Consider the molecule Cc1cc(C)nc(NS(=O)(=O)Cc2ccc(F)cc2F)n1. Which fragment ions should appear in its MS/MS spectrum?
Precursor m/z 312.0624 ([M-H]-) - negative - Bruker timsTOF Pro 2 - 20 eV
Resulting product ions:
{"mz": [106.0404, 121.0648, 122.0729, 185.0257, 188.9827, 216.0941, 228.0941, 244.0890, 312.0617], "intensity": [12, 19, 2, 18, 11, 2, 9, 35, 100], "ann": ["C5H4N3-", "", "C6H8N3-", "", "C7H3F2O2S-", "", "", "", "C13H12F2N3O2S-"]}
CCS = 168.1
